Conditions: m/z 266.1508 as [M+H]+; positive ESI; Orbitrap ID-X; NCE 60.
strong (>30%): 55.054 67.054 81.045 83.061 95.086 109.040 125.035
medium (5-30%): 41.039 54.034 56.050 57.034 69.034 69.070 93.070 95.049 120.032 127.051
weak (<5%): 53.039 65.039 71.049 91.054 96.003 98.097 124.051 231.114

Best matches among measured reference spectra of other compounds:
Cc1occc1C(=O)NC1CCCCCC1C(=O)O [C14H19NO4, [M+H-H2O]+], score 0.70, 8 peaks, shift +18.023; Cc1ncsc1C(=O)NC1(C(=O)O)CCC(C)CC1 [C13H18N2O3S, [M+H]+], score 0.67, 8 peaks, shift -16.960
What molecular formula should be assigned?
C13H19N3O3
Fragment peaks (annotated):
95.086 C7H11+; 83.061 C4H7N2+; 55.054 C4H7+
Which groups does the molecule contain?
amide
Predicted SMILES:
CCC1CC(C(=O)Nc2c[nH]c(C(N)=O)c2)CCO1
